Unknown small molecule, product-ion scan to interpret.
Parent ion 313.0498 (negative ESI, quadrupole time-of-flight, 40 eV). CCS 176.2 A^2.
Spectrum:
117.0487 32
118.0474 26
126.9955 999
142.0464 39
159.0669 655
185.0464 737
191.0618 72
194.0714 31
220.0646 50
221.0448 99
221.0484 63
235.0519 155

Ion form [M-H]-; neutral M computed as 313.0498 + 1.0073 = 314.0571.
Accurate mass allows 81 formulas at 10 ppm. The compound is C15H11ClN4O2 (+0.1 ppm, 12 rings plus double bonds).
Consistent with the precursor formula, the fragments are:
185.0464 C9H5N4O-, loss of C6H5ClO
159.0669 C8H7N4-, loss of C7H3ClO2
126.9955 C6H4ClO-, loss of C9H6N4O
Proposed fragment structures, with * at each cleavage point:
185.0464 *C(=O)Nc1cccc(-c2nnc[nH]2)c1
159.0669 *Nc1cccc(-c2nnc[nH]2)c1
126.9955 *c1ccc(O)c(Cl)c1
The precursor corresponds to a C15H11ClN4O2 species with structure O=C(Nc1cccc(-c2nnc[nH]2)c1)c1ccc(O)c(Cl)c1.
